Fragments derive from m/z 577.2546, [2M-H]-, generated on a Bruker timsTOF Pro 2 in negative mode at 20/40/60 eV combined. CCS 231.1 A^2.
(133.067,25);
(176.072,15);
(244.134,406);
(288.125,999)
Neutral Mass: 289.1314
Formula: C16H19NO4
Rdbe: 8
Smiles: O=C(O)C1CCCN(C(=O)c2ccc3c(c2)CCOC3)C1
